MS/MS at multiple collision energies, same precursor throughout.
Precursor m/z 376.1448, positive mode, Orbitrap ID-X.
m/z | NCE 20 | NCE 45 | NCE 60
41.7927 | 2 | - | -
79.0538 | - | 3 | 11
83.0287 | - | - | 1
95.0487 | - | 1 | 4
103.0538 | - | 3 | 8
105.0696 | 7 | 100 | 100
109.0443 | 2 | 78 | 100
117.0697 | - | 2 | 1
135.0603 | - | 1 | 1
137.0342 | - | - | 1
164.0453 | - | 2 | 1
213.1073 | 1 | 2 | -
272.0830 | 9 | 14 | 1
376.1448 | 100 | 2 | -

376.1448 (C22H19FN3O2+) is most intense at low collision energy but is overtaken by 109.0443 (C7H6F+) at high collision energy.
Ion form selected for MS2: [M+H]+
Top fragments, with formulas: 272.0830 C14H11FN3O2+; 109.0443 C7H6F+; 105.0696 C8H9+; 79.0538 C6H7+
Molecular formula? C22H18FN3O2
Give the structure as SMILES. O=c1c2ncccc2n(Cc2ccccc2F)c(=O)n1CCc1ccccc1
